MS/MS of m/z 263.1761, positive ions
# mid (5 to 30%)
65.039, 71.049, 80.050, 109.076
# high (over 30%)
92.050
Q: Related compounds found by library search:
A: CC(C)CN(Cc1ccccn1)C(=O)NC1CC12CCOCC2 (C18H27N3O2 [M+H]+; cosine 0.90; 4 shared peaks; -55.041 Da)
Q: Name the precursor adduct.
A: [M+H]+
Q: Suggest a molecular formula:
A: C15H22N2O2
Q: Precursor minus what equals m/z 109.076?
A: C9H14O2
Q: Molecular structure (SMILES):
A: CC(C)N(Cc1ccccn1)C(=O)CC1CCCO1
Q: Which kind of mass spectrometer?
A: Bruker timsTOF Pro 2
Q: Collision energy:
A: 60 eV
Q: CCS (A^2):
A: 157.5
